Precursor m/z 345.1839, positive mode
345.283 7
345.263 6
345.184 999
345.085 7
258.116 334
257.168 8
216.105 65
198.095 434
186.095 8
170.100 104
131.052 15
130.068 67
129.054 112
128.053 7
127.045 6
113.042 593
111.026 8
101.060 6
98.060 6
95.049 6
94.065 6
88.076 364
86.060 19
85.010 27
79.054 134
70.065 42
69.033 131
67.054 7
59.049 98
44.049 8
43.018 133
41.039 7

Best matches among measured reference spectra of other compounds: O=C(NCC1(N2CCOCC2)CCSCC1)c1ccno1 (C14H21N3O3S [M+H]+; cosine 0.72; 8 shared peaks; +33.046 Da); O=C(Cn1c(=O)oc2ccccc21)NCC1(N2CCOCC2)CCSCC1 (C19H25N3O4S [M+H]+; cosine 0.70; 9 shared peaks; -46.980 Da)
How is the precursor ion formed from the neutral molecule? [M+H]+
Possible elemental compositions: C16H28N2O4S (-1.0 ppm), C16H25F5O2 (-2.5 ppm), C24H24O2 (-2.9 ppm), C18H29ClO4 (+3.4 ppm); 27 CHNOPSFCl formulas within 5 ppm
Molecular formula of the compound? C16H28N2O4S
Formula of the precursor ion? C16H29N2O4S+
What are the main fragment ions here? 258.116 C12H20NO3S+, 198.095 C10H16NOS+, 113.042 C6H9S+, 88.076 C4H10NO+, 43.018 C2H3O+
Enter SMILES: CC(=O)OC(C)(C)C(=O)NCC1(N2CCOCC2)CCSCC1
Instrument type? Orbitrap ID-X
CE: merged NCE 20/30/60
